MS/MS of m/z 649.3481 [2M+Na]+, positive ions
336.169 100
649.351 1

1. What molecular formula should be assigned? C18H23N3O2
2. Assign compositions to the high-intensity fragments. 336.169 C18H23N3NaO2+
3. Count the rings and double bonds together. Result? 9
4. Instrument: Bruker timsTOF Pro 2
5. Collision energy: 20 eV
6. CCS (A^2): 262.5
